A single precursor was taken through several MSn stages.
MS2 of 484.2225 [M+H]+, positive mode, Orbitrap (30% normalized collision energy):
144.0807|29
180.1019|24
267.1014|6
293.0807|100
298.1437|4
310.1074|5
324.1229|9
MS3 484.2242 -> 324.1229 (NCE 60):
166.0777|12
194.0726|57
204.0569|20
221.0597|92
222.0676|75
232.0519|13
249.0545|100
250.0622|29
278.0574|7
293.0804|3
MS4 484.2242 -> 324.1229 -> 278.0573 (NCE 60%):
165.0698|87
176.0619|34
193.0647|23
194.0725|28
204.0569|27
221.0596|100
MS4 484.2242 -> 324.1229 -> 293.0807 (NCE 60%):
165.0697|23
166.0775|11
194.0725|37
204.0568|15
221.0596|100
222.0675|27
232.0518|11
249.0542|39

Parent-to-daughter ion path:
C29H30N3O4+ -(C10H12N2)-> C19H18NO4+ -(C2H8N)-> C17H10O4+
C29H30N3O4+ -(C10H12N2)-> C19H18NO4+ -(CH5N)-> C18H13O4+
1. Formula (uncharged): C29H29N3O4
2. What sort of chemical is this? Organoheterocyclic compounds > Isoquinolines and derivatives > Isoquinolones and derivatives
3. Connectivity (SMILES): COc1ccc(C2C(C(=O)NCCc3c[nH]c4ccccc34)c3ccccc3C(=O)N2C)cc1OC
